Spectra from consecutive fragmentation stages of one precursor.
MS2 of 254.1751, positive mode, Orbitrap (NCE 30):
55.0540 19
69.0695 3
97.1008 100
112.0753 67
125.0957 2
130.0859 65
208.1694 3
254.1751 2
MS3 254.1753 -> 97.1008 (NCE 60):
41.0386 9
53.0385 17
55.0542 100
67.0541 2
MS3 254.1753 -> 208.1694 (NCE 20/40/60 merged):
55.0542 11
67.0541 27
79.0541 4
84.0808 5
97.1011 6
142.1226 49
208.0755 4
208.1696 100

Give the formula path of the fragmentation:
C14H24NO3+ -(C7H11NO3)-> C7H13+
C14H24NO3+ -(CH2O2)-> C13H22NO+
Q: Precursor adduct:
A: [M+H]+
Q: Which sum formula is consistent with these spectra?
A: C14H23NO3
Q: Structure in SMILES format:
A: O=C(O)C1CCC(NC(=O)C2CCCCCC2)C1
